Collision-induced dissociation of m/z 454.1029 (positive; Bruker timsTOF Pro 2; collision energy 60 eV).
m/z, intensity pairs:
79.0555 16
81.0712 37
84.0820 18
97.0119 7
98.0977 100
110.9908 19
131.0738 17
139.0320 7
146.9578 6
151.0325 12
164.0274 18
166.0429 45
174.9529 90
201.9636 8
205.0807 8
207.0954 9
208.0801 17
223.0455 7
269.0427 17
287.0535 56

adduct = [M+H]+
neutral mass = 453.0948
precursor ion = C20H25ClN3O3S2+
formula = C20H24ClN3O3S2
groups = amide; secondary amine; sulfonamide; benzene ring; piperidine; thiophene; aryl chloride
smiles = O=C(NCC1CCCCN1)c1sccc1S(=O)(=O)N1CCc2cc(Cl)ccc2C1
